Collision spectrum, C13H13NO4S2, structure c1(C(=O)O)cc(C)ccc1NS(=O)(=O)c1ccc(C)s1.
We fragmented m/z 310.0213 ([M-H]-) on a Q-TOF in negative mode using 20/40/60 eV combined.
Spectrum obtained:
310.021(745) (C13H12NO4S2-);
266.031(999) (C12H12NO2S2-);
202.070(62);
149.049(45) (C8H7NO2-);
111.015(140);
105.059(129) (C7H7N-);
97.012(191) (C5H5S-);
96.004(78) (C5H4S-)
